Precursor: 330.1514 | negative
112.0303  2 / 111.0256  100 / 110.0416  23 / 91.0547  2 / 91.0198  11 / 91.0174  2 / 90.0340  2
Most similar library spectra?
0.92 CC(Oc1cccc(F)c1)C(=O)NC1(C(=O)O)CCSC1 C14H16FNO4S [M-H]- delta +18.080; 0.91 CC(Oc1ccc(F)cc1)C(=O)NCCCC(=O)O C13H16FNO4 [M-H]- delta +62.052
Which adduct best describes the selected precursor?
[M-H]-
Which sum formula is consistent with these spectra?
C19H22FNO3
Exercise: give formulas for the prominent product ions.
111.0256 C6H4FO-
How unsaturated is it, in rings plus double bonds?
9
SMILES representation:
Cc1ccc(CC(CO)CNC(=O)COc2ccc(F)cc2)cc1
Instrument:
Bruker timsTOF Pro 2
Energy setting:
60 eV
Collision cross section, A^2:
183.6
